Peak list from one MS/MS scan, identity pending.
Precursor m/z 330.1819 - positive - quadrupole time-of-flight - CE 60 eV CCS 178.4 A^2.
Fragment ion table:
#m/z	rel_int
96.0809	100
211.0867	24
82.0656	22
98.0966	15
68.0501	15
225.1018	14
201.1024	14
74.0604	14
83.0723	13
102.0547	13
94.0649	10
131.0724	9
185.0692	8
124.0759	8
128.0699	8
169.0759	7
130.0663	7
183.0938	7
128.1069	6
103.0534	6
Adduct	[M+H]+
Precursor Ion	C18H24N3O3+
Fragments	211.0867 C13H11N2O+, 98.0966 C6H12N+, 96.0809 C6H10N+, 82.0656 C5H8N+, 68.0501 C4H6N+
Formula	C18H23N3O3
Groups	ester; methoxy; tertiary amine; aniline nitrogen; benzene ring; piperidine
Smiles	c1(-c2ncco2)ccc(C)c(NC2CCN(CC(=O)OC)CC2)c1
